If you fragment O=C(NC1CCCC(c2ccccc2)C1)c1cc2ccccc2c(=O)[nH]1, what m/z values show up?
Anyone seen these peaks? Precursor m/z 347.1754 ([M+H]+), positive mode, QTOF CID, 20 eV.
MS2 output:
81.070=52 C6H9+ | 91.055=127 C7H7+ | 144.045=37 C9H6NO+ | 159.118=98 C12H15+ | 172.040=541 C10H6NO2+ | 189.067=999 C10H9N2O2+ | 347.176=829 C22H23N2O2+
